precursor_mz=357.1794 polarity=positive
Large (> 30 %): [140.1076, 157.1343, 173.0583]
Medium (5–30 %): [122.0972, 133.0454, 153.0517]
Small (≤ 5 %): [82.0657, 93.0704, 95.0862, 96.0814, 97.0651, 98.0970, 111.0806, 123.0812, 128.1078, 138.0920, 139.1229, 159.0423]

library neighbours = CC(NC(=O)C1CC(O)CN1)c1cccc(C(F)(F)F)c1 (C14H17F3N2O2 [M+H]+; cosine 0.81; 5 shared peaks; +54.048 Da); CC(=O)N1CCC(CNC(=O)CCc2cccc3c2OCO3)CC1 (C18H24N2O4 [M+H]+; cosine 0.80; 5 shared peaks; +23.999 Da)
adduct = [M+H]+
neutral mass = 356.1712
formula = C18H23F3N2O2
groups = amide; benzene ring; piperidine; trifluoromethyl
smiles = c1cc(CCC(=O)N2CCC(CCC(N)=O)CC2)ccc1C(F)(F)F
instrument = Bruker timsTOF Pro 2
collision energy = 40 eV
ccs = 176.8
